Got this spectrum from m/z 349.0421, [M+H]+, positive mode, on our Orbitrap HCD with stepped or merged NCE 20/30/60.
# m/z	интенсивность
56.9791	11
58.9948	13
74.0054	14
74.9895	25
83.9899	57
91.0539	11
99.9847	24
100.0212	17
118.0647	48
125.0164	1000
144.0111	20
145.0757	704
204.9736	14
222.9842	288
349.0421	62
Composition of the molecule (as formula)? C14H12N4O3S2. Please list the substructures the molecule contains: amide, sulfonamide, benzene ring, pyrazole, thiazole. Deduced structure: Cc1ncc(C(=O)NS(=O)(=O)c2cnn(-c3ccccc3)c2)s1.
